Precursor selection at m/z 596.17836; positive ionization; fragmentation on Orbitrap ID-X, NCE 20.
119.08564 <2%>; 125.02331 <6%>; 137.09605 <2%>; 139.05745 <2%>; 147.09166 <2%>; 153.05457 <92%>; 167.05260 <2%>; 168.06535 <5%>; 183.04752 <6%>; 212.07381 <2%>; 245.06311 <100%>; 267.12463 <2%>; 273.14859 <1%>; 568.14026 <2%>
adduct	[M+H]+
candidate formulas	C31H33NO7S2 (+2.1 ppm), C30H20F3N9O2 (+3.2 ppm), C27H37Cl2F2NO5S (-4.5 ppm); 373 CHNOPSFCl formulas within 5 ppm
formula	C31H33NO7S2
rdbe	16
class	Benzenoids > Benzene and substituted derivatives > Biphenyls and derivatives
smiles	O=S(C)(=O)c1cccc(-c2ccc(CN(Cc3ccc(C(=O)OCC)o3)S(=O)(=O)c3c(C)cc(C)cc3C)cc2)c1
